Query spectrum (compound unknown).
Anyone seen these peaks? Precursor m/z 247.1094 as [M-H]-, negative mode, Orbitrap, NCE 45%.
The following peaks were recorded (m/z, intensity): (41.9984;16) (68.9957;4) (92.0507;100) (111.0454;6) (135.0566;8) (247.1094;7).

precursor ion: C13H15N2O3-
formula: C13H16N2O3
rdbe: 7
smiles: c1cc(C(=O)NC2CCC(C(=O)O)C2)cnc1C
